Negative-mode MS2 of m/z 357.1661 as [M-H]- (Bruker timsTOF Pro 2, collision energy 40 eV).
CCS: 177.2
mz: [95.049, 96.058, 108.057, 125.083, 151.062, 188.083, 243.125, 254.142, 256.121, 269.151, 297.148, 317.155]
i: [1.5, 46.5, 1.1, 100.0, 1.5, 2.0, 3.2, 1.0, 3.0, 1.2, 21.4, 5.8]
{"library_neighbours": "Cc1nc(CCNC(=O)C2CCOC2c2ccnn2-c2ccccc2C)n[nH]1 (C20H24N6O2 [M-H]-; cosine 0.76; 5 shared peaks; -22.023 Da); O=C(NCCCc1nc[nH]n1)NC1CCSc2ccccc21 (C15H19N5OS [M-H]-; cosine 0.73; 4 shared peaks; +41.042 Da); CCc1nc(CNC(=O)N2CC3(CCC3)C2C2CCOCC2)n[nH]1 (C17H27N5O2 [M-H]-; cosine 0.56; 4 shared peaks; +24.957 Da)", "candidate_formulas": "C10H27N6O6P (+1.1 ppm), C15H21F3N6O (+1.3 ppm), C12H22F4N6O2 (-1.8 ppm), C15H29F3N2S2 (+2.7 ppm), C28H22 (+3.4 ppm); 66 CHNOPSFCl formulas within 10 ppm", "formula": "C15H21F3N6O", "fragments": "317.155 C15H18FN6O-, 297.148 C15H17N6O-, 256.121 C13H14N5O-, 125.083 C5H9N4-", "rdbe": "7", "smiles": "Cc1nc(CCNC(=O)C(C)c2c(C)nn(CC(F)(F)F)c2C)n[nH]1"}
